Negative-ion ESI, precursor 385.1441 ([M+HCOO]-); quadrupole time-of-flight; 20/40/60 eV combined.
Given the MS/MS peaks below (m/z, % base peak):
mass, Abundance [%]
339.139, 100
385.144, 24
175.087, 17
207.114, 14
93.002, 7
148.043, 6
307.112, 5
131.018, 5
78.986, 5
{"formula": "C16H24N2O4S", "groups": "sulfone; methoxy; urea; benzene ring", "smiles": "c1ccc(OC)c(C(C)(C)NC(=O)NC2CCCS(=O)(=O)C2)c1", "name": "1-(1,1-dioxo-1lambda6-thian-3-yl)-3-[2-(2-methoxyphenyl)propan-2-yl]urea"}
